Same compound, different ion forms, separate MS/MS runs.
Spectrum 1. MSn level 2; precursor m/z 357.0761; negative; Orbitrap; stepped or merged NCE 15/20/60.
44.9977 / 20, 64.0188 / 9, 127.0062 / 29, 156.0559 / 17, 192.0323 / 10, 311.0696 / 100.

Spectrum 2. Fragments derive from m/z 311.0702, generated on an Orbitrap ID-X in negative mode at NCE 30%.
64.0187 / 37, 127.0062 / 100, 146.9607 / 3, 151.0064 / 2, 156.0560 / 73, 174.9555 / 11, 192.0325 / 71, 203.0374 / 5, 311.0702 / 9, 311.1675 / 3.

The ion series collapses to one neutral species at 312.0779 from 357.0761 as [M+HCOO]-, 312.0775 from 311.0702 as [M-H]-.
FORMULA: C16H13ClN4O
FRAGMENTS: from the [M+HCOO]- precursor, 311.0696 C16H12ClN4O-, 64.0188 C4H2N-
SMILES: Cc1c(C(=O)Nc2ccccc2)cnn1-c1cccnc1Cl
